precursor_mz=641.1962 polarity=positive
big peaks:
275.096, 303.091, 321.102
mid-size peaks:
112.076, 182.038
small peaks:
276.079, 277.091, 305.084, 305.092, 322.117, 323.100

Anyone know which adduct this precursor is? [2M+H]+
What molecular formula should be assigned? C14H16N4O3S
Fragmentation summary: 321.102 C14H17N4O3S+, 303.091 C14H15N4O2S+, 275.096 C13H15N4OS+, 182.038 C7H8N3OS+, 112.076 C6H10NO+
Write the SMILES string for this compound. O=C1CCCCC(C(=O)NCc2noc(-c3cccs3)n2)N1
Which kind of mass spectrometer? Bruker timsTOF Pro 2
Collision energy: 40 eV
CCS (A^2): 234.2
